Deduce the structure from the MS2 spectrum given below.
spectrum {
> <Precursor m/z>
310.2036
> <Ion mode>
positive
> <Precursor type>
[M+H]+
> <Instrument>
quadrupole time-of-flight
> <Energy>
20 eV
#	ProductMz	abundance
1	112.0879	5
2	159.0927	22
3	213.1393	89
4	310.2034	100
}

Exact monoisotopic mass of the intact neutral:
309.1953
Calculated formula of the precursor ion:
C18H24N5+
Give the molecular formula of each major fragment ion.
213.1393 C14H17N2+; 159.0927 C10H11N2+; 112.0879 C5H10N3+
What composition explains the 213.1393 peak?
C14H17N2+
Which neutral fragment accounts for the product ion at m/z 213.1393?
C4H7N3
Predicted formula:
C18H23N5
Rings/DBs:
10
Annotated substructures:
aniline nitrogen, nitrile, benzene ring, piperidine
Assigned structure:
Cc1nc(C)n(CC2CCCN(c3ccc(C#N)cc3C)C2)n1
